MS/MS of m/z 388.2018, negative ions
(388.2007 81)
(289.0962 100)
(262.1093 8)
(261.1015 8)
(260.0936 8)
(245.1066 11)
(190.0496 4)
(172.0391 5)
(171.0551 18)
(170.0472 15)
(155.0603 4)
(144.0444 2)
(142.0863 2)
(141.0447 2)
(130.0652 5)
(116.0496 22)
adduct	[M-H]-
neutral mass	389.2103
formula	C24H27N3O2
fragments	289.0962 C18H13N2O2-; 171.0551 C10H7N2O-; 116.0496 C8H6N-
groups	amide; benzene ring; indole; piperidine
smiles	Cc1cccc(C(=O)Nc2c(C(=O)N3CCC(C)CC3)[nH]c3ccc(C)cc23)c1
instrument	Orbitrap ID-X
collision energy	merged NCE 20/45/60
